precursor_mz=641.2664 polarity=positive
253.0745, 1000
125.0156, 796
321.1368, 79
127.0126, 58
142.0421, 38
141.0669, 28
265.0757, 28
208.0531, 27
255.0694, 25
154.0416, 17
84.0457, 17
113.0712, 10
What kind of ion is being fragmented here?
[2M+H]+
exact_mass_neutral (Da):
320.1292
Formula:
C17H21ClN2O2
Which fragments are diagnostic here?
125.0156 = chlorobenzyl
Can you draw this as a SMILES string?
C(c1ccc(Cl)cc1)N(CC=C(C)C)C(=O)C1CCC(=O)N1
Structure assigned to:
(2R)-N-[(4-chlorophenyl)methyl]-N-(3-methylbut-2-en-1-yl)-5-oxopyrrolidine-2-carboxamide
Instrument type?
Bruker timsTOF Pro 2
Which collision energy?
40 eV
Collision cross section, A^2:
243.2
